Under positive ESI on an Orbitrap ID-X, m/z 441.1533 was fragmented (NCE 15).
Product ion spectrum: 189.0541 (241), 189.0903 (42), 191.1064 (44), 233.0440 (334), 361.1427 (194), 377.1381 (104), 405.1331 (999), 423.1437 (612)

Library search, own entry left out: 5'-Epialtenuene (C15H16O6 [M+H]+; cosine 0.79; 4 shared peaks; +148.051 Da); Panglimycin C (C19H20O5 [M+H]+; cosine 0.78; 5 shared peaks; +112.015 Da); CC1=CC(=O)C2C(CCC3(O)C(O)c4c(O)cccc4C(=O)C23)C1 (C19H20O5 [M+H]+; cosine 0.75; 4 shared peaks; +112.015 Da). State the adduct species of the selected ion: [M+H]+. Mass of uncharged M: 440.1471. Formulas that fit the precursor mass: C24H24O8 (-2.5 ppm), C19H28Cl2F6 (-2.7 ppm), C12H22ClF5N8O2 (-3.2 ppm), C12H30ClFN6O4S2 (+4.0 ppm); 127 CHNOPSFCl formulas within 5 ppm. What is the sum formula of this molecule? C24H24O8. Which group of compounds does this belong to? Phenylpropanoids and polyketides / Depsides and depsidones. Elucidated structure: CC=C(C)c1cc(OC)c(C)c2c1Oc1c(CO)c(O)cc(C(C)=CC(=O)O)c1C(=O)O2. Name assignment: Auranticin A. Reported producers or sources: Pycnidiophora aurantiaca.
